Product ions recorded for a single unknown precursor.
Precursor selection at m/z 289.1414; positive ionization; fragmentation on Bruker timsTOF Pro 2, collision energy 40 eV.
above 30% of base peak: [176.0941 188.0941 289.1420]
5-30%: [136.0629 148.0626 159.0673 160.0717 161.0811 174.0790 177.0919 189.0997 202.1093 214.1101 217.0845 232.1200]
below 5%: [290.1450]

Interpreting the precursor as [M+H]+ gives M = 289.1414 - 1.0073, i.e. 288.1341 Da.
With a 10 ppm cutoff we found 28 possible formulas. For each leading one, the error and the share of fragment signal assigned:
C13H16N6O2 +2.3 ppm, 99%
C11H21N4O3P -3.5 ppm, 94%
C12H21ClN4O2 -4.1 ppm, 81%
C12H20N2O6 +6.9 ppm, 95%
Formula C13H16N6O2 matches the most product ion signal (+2.3 ppm, 9 rings plus double bonds).
Here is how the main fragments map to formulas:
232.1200 C11H14N5O+, loss of C2H3NO
214.1101 C11H12N5+, loss of C2H5NO2
202.1093 C10H12N5+, loss of C3H5NO2
188.0941 C9H10N5+, loss of C4H7NO2
176.0941 C8H10N5+, loss of C5H7NO2
148.0626 C6H6N5+, loss of C7H11NO2
136.0629 C5H6N5+, loss of C8H11NO2; protonated adenine
Fragmentation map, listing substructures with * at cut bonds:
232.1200 *C(CO)CN(*)c1ncnc2c1ncn2C1CC1
202.1093 *CN(C*)c1ncnc2c1ncn2C1CC1
176.0941 *N(*)c1ncnc2c1ncn2C1CC1
Formula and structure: C13H16N6O2; OCC1CN(c2ncnc3c2ncn3C2CC2)CC(=O)N1
